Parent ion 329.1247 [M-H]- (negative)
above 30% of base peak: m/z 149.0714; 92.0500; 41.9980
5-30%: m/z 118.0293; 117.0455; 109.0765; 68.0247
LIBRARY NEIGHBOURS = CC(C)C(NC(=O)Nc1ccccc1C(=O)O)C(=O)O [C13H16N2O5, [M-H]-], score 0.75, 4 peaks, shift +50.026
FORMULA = C16H18N4O4
FRAGMENTS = 149.0714 C8H9N2O-, 92.0500 C6H6N-, 41.9980 CNO-
DIAGNOSTIC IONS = 41.9980 = cyanate
SMILES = Cc1nn(C)c(C)c1C(=O)Nc1ccc(C(=O)NCC(=O)O)cc1
INSTRUMENT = Orbitrap ID-X
COLLISION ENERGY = NCE 60%
